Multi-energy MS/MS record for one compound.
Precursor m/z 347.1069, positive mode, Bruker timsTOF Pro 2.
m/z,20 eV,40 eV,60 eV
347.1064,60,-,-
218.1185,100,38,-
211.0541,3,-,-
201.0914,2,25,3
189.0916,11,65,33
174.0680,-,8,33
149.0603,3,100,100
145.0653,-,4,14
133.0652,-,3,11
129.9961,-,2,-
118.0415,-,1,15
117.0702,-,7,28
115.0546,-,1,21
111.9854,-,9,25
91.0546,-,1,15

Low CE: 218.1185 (C13H16NO2+) most intense. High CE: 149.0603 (C9H9O2+) most intense.
Adduct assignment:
[M+H]+
Main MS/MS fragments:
218.1185 C13H16NO2+; 201.0914 C13H13O2+; 189.0916 C12H13O2+; 174.0680 C11H10O2+; 149.0603 C9H9O2+; 145.0653 C10H9O+; 133.0652 C9H9O+; 118.0415 C8H6O+
MolecularFormula:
C17H18N2O4S
What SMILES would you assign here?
c1ccc(C2CCCN2Cc2nc(C(=O)O)cs2)c2c1OCCO2
